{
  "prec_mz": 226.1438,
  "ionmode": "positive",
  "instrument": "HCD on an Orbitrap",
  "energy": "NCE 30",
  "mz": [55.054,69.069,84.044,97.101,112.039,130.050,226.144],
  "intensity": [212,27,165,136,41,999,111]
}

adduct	[M+H]+
candidate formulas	C12H19NO3 (+0.1 ppm), C10H21F2NS (+1.1 ppm), C7H20ClN5O (+3.9 ppm), C9H20FNO4 (-4.9 ppm); 5 CHNOPSFCl formulas within 5 ppm
formula	C12H19NO3
fragments	130.050 C5H8NO3+, 112.039 C5H6NO2+, 97.101 C7H13+, 84.044 C4H6NO+, 55.054 C4H7+
rdbe	4
groups	carboxylic acid; lactam
smiles	O=C(O)C1CC(=O)N(C2CCCCCC2)C1
